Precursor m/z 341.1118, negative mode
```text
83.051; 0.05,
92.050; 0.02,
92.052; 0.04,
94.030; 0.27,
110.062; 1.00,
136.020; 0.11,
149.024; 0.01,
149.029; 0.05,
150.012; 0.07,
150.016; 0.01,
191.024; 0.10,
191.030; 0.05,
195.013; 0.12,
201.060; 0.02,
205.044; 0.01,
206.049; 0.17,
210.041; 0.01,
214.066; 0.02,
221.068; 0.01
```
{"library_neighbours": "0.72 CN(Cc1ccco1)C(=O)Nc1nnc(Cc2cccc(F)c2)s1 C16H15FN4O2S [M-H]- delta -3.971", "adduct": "[M-H]-", "formula": "C16H17F3N2O3", "smiles": "COc1ccc(C(NC(=O)N(C)Cc2ccco2)C(F)F)cc1F", "instrument": "Bruker timsTOF Pro 2", "collision_energy": "40 eV", "ccs": "178.7"}
